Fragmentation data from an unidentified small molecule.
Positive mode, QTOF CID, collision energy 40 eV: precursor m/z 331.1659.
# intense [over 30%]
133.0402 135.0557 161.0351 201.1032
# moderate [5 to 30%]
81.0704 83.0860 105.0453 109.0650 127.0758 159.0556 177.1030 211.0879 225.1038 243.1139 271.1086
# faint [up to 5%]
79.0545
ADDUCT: [M+H]+
NEUTRAL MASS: 330.1580
PRECURSOR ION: C18H23N2O4+
FORMULA: C18H22N2O4
SMILES: CC(C)Oc1ccc(C#N)cc1NC(=O)CC1(C(=O)O)CCCC1
